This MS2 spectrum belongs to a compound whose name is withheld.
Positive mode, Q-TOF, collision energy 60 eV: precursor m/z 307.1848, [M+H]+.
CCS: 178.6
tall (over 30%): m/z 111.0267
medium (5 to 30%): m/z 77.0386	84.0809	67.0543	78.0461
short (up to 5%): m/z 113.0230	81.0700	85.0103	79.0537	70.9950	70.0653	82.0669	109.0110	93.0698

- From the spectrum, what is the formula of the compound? C17H26N2OS
- Putative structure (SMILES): Cc1ccsc1CNC(=O)CN1CCCC1C1CCCC1
- Identified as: 2-(2-cyclopentylpyrrolidin-1-yl)-N-[(3-methylthiophen-2-yl)methyl]acetamide
